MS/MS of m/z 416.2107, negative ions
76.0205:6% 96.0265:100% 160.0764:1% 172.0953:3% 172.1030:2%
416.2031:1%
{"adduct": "[M-H]-", "neutral_mass": "417.2176", "formula": "C21H28FN5O3", "smiles": "C(Cn1cc(C2C(CNC(=O)c3ccncc3F)CC(=O)N2C(C)(C)C)cn1)OC", "instrument": "Bruker timsTOF Pro 2", "collision_energy": "40 eV", "ccs": "201.5"}
